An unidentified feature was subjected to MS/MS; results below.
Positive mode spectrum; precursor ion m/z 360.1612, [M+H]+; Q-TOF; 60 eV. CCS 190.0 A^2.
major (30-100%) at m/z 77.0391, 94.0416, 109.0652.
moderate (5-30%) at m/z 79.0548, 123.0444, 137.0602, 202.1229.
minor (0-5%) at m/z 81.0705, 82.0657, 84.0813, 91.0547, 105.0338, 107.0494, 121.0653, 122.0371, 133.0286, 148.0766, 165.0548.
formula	C20H22FNO4
smiles	COc1cccc(C(C(=O)O)N2CCC(Oc3cccc(F)c3)CC2)c1
